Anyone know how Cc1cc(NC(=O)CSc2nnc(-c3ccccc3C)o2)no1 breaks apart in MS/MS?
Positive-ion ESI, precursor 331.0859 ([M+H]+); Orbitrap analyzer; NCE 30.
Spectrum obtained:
# strong
119.0490
# medium
84.0442 [C4H6NO+]; 99.0551 [C4H7N2O+]; 116.0493; 117.0697; 139.0502 [C6H7N2O2+]; 159.0552 [C9H7N2O+]; 171.0223 [C6H7N2O2S+]; 173.0710; 233.0381 [C11H9N2O2S+]
# weak
43.0178 [C2H3O+]; 103.0211; 117.0574; 129.0116 [C4H5N2OS+]; 133.0760 [C8H9N2+]
